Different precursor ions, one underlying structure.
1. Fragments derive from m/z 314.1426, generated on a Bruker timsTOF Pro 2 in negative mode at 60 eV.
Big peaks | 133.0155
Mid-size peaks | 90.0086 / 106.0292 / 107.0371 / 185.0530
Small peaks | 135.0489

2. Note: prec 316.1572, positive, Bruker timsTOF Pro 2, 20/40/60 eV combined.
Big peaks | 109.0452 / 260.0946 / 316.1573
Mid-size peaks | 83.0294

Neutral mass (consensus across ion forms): 315.1499 from 314.1426 as [M-H]-; 315.1499 from 316.1572 as [M+H]+
Q: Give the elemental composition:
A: C16H18FN5O
Q: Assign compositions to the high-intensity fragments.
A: from the [M+H]+ precursor, 260.0946 C12H11FN5O+; 109.0452 C7H6F+
Q: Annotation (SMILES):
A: N#Cc1cn(C(C)(C)C)nc1NC(=O)NCc1cccc(F)c1
